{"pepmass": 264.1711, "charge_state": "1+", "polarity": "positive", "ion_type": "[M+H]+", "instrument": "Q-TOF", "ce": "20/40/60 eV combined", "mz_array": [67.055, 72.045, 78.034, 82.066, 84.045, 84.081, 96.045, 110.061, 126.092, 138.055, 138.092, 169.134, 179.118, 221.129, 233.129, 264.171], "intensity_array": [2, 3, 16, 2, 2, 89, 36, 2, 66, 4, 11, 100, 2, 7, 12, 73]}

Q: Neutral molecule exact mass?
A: 263.1634
Q: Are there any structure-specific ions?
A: 84.081 = tetrahydropyridinium (piperidine type)
Q: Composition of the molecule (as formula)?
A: C14H21N3O2
Q: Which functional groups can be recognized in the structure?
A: amide, secondary amine, pyridine, piperidine
Q: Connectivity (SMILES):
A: CNCCC(=O)N1CCC(Oc2ccccn2)CC1
